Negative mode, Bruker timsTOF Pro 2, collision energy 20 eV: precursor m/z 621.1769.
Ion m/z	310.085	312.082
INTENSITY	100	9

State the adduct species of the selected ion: [2M-H]-. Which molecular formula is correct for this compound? C15H18ClNO4. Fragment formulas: 310.085 C15H17ClNO4-.
